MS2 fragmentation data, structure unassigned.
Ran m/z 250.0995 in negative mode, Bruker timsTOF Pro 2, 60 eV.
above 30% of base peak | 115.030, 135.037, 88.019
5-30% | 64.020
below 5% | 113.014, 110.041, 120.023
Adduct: [M-H]-
Formula: C12H14FN3O2
Groups: amide; methoxy; aniline nitrogen; nitrile; benzene ring; aryl fluoride
Smiles: COCC(=O)NCCNc1cccc(F)c1C#N
